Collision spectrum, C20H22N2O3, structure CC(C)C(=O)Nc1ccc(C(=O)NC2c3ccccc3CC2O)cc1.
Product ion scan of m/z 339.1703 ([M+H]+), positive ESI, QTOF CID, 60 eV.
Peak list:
strong (>30%): 92.051 [C6H6N+] 120.045 [C7H6NO+]
medium (5-30%): 77.040 [C6H5+] 79.056 [C6H7+] 94.067 [C6H8N+] 103.055 [C8H7+] 105.071 [C8H9+] 133.066 [C9H9O+]
Ion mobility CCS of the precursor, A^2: 190.9
